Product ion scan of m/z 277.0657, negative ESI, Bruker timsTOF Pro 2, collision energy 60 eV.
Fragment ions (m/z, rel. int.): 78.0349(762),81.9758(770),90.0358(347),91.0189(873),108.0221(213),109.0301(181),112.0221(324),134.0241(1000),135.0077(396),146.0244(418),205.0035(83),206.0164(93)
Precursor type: [M-H]-
Neutral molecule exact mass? 278.0725
Looking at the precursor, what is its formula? C13H13N2O3S-
Major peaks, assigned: 146.0244 C8H4NO2-, 135.0077 C7H3O3-, 134.0241 C7H4NO2-, 112.0221 C5H6NS-, 109.0301 C6H5O2-, 108.0221 C6H4O2-, 91.0189 C6H3O-, 90.0358 C6H4N-
Note: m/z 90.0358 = C6H4N-
The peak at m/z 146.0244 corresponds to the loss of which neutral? C5H9NOS
Determine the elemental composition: C13H14N2O3S
RDBE: 8
Which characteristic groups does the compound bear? amide, phenol, benzene ring, thiazole
Structure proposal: N(Cc1nc(C)c(C)s1)C(=O)c1ccc(O)cc1O
